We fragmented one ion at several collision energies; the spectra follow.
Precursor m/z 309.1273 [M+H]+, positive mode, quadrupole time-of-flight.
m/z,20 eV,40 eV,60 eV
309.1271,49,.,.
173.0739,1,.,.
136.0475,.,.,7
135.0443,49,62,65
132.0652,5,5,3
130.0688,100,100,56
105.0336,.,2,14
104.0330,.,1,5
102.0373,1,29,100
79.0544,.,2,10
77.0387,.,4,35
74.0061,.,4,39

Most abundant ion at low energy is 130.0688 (C6H12NS+); at high energy it is 102.0373 (C4H8NS+).
Formula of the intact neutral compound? C15H20N2O3S
Predicted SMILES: CC(C(=O)NCc1ccc2c(c1)OCO2)N1CCSCC1
